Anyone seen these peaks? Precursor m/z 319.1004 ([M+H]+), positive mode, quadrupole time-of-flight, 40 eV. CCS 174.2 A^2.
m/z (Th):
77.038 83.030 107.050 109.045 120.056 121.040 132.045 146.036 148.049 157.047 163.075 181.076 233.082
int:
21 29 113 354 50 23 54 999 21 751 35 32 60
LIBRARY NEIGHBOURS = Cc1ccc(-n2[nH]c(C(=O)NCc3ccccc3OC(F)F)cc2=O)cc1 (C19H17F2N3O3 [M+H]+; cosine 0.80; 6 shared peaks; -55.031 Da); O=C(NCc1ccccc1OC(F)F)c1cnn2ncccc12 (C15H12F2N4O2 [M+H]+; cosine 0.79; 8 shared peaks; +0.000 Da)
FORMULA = C15H12F2N4O2
FRAGMENTS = 233.082 C14H9N4+, 157.047 C8H7F2O+, 120.056 C6H6N3+, 109.045 C7H6F+
SMILES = O=C(NCc1cccc(OC(F)F)c1)c1cnn2ncccc12
NAME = N-{[3-(difluoromethoxy)phenyl]methyl}pyrazolo[1,5-b]pyridazine-3-carboxamide
